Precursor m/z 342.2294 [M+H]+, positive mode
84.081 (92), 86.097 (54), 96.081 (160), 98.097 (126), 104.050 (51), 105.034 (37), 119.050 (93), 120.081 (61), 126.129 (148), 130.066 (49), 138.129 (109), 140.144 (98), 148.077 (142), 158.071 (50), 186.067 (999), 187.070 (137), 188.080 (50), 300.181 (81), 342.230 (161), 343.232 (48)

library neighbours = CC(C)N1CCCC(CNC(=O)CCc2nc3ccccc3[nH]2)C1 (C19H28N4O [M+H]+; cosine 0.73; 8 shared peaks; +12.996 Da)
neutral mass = 341.2216
formula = C19H27N5O
precursor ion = C19H28N5O+
fragments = 186.067 C10H8N3O+; 126.129 C8H16N+; 96.081 C6H10N+
groups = amide, tertiary amine, benzene ring, piperidine
name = N-{[1-(propan-2-yl)piperidin-3-yl]methyl}-4-[(1H-1,2,4-triazol-1-yl)methyl]benzamide
smiles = C1C(CNC(=O)c2ccc(Cn3cncn3)cc2)CCCN1C(C)C
instrument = Bruker timsTOF Pro 2
collision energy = 40 eV
ccs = 196.8
